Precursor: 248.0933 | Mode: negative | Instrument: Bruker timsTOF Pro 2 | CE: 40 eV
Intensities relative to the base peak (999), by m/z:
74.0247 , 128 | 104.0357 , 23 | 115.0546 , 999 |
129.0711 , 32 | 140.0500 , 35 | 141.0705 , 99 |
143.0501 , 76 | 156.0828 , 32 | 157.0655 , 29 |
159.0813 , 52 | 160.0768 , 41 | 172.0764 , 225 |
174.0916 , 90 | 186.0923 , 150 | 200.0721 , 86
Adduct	[M-H]-
Neutral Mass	249.1001
Precursor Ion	C13H14NO4-
Formula	C13H15NO4
Groups	carboxylic acid; amide; alcohol; benzene ring
Smiles	O=C(NC(CO)C(=O)O)C1Cc2ccccc2C1
